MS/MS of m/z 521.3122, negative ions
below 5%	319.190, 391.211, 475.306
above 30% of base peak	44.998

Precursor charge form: [M+HCOO]-. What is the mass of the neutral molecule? 476.3138. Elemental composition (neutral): C28H44O6. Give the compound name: Ergosta-7,24(28)-dien-6-one, 2,3,14,20,22-pentahydroxy-, (2beta,3beta,5beta,22R)-. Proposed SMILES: C=C(CC(O)C(C)(O)C1CCC2(O)C3=CC(=O)C4CC(O)C(O)CC4(C)C3CCC12C)C(C)C. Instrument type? Orbitrap ID-X. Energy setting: NCE 30%.
